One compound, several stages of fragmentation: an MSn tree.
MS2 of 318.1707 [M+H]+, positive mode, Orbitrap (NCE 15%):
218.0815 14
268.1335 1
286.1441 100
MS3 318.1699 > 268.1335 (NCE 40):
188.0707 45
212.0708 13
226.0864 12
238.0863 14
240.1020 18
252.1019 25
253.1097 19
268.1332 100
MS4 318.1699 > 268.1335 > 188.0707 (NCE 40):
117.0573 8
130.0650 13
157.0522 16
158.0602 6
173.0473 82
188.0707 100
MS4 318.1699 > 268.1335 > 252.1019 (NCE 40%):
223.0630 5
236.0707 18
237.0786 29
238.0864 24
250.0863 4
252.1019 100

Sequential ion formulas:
C18H24NO4+ -(CH6O2)-> C17H18NO2+ -(C6H8)-> C11H10NO2+
C18H24NO4+ -(CH6O2)-> C17H18NO2+ -(CH4)-> C16H14NO2+
formula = C18H23NO4
np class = Alkaloids > Anthranilic acid alkaloids > Quinoline alkaloids
smiles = COc1c2c(nc3occc13)C(CC=C(C)C)(OC)C(O)CC2
name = Haplophyllidine
main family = Rutaceae
